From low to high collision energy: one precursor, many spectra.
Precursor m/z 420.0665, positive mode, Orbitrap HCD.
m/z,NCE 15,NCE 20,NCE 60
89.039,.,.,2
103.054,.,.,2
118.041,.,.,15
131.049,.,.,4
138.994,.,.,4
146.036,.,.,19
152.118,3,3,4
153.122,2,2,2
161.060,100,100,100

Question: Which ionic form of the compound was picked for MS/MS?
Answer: [M+H]+
Question: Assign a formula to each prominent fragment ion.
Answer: 161.060 C10H9O2+
Question: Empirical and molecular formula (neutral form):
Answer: C20H18ClNO5S
Question: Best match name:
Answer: 1-(4-chlorobenzenesulfonyl)-N-[(7-methoxy-1-benzofuran-2-yl)methyl]cyclopropane-1-carboxamide
Question: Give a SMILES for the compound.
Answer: COc1cccc2cc(CNC(=O)C3(S(=O)(=O)c4ccc(Cl)cc4)CC3)oc12
